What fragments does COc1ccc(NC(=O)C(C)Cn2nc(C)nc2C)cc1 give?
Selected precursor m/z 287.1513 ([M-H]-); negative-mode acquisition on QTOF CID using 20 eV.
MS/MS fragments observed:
>30%: 96.0568, 272.1280, 287.1517
5-30%: 134.0242
Collision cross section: 175.4
